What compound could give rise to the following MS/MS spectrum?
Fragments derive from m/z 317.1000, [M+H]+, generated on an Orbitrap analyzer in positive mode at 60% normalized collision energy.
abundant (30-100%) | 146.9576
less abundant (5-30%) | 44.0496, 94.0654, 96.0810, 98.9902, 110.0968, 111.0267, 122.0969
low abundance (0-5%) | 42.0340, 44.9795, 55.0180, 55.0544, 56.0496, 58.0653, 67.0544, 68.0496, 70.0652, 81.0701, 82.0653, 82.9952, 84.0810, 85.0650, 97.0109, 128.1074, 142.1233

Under [M+H]+, neutral M equals 317.1000 - 1.0073 = 316.0927 Da.
Within 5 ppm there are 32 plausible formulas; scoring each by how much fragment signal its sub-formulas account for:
C11H20ClF2N2O2P +2.6 ppm, 82%
C9H17FN2O9 +2.9 ppm, 76%
C13H20N2O3S2 +3.8 ppm, 100%
Fragment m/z 82.9952 (C4H3S+) is derivable from C13H20N2O3S2 only; C11H20ClF2N2O2P lacks the atoms for it.
On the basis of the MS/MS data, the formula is C13H20N2O3S2 (+3.8 ppm; 5 rings and double bonds).
Main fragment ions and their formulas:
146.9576 C4H3O2S2+, loss of C9H18N2O
122.0969 C8H12N+, loss of C5H9NO3S2
110.0968 C7H12N+, loss of C6H9NO3S2
96.0810 C6H10N+, loss of C7H11NO3S2
94.0654 C6H8N+, loss of C7H13NO3S2
58.0653 C3H8N+, loss of C10H13NO3S2
56.0496 C3H6N+, loss of C10H15NO3S2
55.0544 C4H7+, loss of C9H14N2O3S2
44.0496 C2H6N+, loss of C11H15NO3S2
Pieces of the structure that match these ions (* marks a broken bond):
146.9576 *S(=O)(=O)c1cccs1
58.0653 *C1CN(*)C1
56.0496 *C1CN(*)C1
Formula C13H20N2O3S2 - structure COC1CCN(C2CN(S(=O)(=O)c3cccs3)C2)CC1.
